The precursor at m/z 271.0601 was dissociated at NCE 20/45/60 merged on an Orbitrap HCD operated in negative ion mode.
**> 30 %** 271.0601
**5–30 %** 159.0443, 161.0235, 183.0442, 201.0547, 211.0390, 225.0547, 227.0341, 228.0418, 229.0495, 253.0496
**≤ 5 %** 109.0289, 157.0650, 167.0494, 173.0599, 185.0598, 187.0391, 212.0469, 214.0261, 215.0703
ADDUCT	[M-H]-
NEUTRAL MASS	272.0685
CANDIDATE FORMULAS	C9H21O3PS2 (+1.5 ppm), C13H14F2O2S (-3.2 ppm), C15H12O5 (-4.0 ppm); 18 CHNOPSFCl formulas within 5 ppm
FORMULA	C15H12O5
FRAGMENTS	229.0495 C13H9O4-; 228.0418 C13H8O4-; 225.0547 C14H9O3-; 211.0390 C13H7O3-; 201.0547 C12H9O3-
SMILES	C1Oc2cc(O)ccc2-c2cc(O)c(O)cc2CC1=O
NAME	Protosappanin A
MAIN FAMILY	Fabaceae
